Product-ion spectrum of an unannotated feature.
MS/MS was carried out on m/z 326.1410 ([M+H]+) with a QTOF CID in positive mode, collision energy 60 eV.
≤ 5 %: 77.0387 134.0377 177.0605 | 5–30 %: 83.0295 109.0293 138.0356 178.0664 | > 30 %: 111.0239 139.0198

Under [M+H]+, neutral M equals 326.1410 - 1.0073 = 325.1337 Da.
Mass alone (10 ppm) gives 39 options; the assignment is C16H20FNO5, error +3.6 ppm, RDBE 7.
Product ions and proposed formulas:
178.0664 C10H9FNO+, loss of C6H12O4
139.0198 C7H4FO2+, loss of C9H17NO3
138.0356 C7H5FNO+, loss of C9H16O4
111.0239 C6H4FO+, loss of C10H17NO4
83.0295 C5H4F+, loss of C11H17NO5
Interpreted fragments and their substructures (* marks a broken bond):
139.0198 *C(=O)c1ccc(O)c(F)c1
138.0356 *NC(=O)c1ccc(*)c(F)c1
111.0239 *c1ccc(O)c(F)c1
The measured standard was tert-butyl 3-(3-fluoro-4-hydroxybenzamido)oxolane-3-carboxylate (C16H20FNO5), SMILES CC(C)(C)OC(=O)C1(NC(=O)c2ccc(O)c(F)c2)CCOC1.
